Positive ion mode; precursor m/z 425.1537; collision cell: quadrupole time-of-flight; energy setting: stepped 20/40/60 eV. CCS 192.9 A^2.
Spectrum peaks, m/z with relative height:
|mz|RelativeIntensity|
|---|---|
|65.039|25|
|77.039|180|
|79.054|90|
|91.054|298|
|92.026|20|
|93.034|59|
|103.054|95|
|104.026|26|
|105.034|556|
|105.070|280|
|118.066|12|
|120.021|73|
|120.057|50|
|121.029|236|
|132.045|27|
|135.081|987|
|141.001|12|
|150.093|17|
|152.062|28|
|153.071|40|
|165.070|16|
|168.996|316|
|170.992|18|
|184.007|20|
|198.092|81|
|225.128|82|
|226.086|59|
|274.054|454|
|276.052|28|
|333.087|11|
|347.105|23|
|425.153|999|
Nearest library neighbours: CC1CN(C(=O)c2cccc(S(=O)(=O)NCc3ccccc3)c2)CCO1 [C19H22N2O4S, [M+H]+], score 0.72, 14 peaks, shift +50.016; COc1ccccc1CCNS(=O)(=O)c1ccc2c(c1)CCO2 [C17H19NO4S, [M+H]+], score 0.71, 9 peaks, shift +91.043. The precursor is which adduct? [M+H]+. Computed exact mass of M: 424.1457. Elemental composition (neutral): C23H24N2O4S. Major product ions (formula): 274.054 C14H12NO3S+, 135.081 C9H11O+, 105.034 C7H5O+. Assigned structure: C(NS(=O)(=O)c1cccc(C(=O)NCCc2ccccc2OC)c1)c1ccccc1.
